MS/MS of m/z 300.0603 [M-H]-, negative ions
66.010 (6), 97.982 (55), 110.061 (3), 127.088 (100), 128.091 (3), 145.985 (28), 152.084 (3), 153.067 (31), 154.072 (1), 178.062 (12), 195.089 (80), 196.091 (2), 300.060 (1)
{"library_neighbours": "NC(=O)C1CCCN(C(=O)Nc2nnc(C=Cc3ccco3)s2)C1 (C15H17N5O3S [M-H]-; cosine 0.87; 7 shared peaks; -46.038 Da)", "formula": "C10H15N5O2S2", "smiles": "C1CC(C(N)=O)CN(C(=O)Nc2nc(SC)ns2)C1", "instrument": "Bruker timsTOF Pro 2", "collision_energy": "40 eV", "ccs": "168.5"}
